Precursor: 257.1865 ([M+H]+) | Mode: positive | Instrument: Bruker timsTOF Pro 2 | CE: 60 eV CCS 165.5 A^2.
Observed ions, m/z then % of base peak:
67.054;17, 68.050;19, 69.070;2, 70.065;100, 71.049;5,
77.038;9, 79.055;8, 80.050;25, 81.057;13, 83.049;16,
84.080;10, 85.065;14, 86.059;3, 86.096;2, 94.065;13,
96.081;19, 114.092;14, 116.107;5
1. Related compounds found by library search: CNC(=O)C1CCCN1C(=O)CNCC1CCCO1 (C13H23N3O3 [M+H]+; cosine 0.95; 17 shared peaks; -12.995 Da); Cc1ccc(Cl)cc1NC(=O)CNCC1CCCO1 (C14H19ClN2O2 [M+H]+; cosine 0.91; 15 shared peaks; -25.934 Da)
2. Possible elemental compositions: C13H24N2O3 (+2.1 ppm), C11H21FN6 (-7.6 ppm), C13H24F4 (-8.5 ppm)
3. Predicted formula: C13H24N2O3
4. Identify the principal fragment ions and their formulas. 96.081 C6H10N+, 80.050 C5H6N+, 70.065 C4H8N+, 68.050 C4H6N+, 67.054 C5H7+
5. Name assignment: 1-(3,5-dimethylmorpholin-4-yl)-2-{[(oxolan-2-yl)methyl]amino}ethan-1-one
6. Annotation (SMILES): CC1COCC(C)N1C(=O)CNCC1CCCO1
